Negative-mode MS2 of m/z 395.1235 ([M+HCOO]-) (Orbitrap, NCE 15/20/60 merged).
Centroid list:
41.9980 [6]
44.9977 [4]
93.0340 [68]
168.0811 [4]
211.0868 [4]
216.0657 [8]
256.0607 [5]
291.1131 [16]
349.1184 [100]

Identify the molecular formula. C20H18N2O4
Detected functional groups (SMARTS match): amide; benzene ring; furan
Candidate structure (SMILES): N(C(=O)COc1ccccc1)c1cccc(C(=O)NCc2ccco2)c1
Can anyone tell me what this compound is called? N-(2-furylmethyl)-3-[(phenoxyacetyl)amino]benzamide
